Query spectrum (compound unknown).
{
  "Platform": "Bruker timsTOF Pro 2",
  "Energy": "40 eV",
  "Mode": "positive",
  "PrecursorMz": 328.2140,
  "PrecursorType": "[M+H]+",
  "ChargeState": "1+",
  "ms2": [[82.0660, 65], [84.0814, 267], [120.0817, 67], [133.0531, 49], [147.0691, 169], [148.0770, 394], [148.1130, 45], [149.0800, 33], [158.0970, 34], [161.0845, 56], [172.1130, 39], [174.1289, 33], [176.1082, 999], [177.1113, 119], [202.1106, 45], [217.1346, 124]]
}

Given [M+H]+, one obtains M = 328.2140 - 1.0073 = 327.2067 Da.
Even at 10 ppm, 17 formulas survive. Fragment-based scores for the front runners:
C15H26FN5O2 -1.0 ppm, 86%
C18H25N5O +2.5 ppm, 94%
C16H30N3O2P -2.6 ppm, 84%
C15H29N5OS -7.8 ppm, 84%
Formula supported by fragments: C18H25N5O, +2.5 ppm, RDBE 9.
My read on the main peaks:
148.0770 C9H10NO+, loss of C9H16N4
147.0691 C7H7N4+, loss of C11H19NO
120.0817 C8H10N+, loss of C10H16N4O
84.0814 C5H10N+, loss of C13H16N4O; tetrahydropyridinium (piperidine type)
82.0660 C5H8N+, loss of C13H18N4O
Fragment-to-structure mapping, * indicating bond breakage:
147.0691 *c1nnn(C2CCNCC2)c1*
84.0814 *C1CCNCC1
82.0660 *C1CCNCC1
Candidate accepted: CCN(C(=O)c1nnn(C2CCNCC2)c1C)c1cccc(C)c1, C18H25N5O.
